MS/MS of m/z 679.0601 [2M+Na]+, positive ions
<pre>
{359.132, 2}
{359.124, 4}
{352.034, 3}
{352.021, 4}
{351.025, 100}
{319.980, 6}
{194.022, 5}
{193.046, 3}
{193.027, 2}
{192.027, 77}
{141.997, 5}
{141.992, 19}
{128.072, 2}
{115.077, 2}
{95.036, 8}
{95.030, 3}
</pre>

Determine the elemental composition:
C13H13FN2O3S2
Determine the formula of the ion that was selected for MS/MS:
C26H26F2N4NaO6S4+
Inferred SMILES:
n1c(CS(=O)(=O)CC(=O)NC)csc1-c1ccc(F)cc1
Instrument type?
Bruker timsTOF Pro 2
Collision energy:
60 eV
CCS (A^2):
255.4
